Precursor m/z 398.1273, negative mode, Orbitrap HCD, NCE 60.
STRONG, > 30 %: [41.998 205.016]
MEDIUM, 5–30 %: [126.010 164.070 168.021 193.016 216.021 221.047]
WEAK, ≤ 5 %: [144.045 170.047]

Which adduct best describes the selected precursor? [M-H]-. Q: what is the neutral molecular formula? C21H22ClN3O3. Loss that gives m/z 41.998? C20H21ClN2O2. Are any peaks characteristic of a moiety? 41.998 = cyanate. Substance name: 8'-CHLORO-1-(4-ETHOXYBENZOYL)-3',4'-DIHYDRO-1'H-SPIRO[PIPERIDINE-4,2'-QUINAZOLIN]-4'-ONE. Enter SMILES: C(=O)(c1ccc(OCC)cc1)N1CCC2(CC1)NC(=O)c1cccc(Cl)c1N2.
